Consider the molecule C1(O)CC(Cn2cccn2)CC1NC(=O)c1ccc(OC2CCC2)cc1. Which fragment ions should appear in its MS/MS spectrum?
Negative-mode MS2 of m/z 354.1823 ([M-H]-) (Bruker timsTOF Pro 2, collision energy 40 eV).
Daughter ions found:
# M [5-30%]
352.1666,354.1824 [C20H24N3O3-],231.0901,200.0715 [C12H10NO2-],176.0349 [C9H6NO3-],119.0497 [C8H7O-],147.0808 [C10H11O-]
# S [>30%]
190.0878 [C11H12NO2-],67.0309 [C3H3N2-],284.1294,162.0561 [C9H8NO2-],336.1714 [C20H22N3O2-]
Ion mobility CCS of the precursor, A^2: 199.3
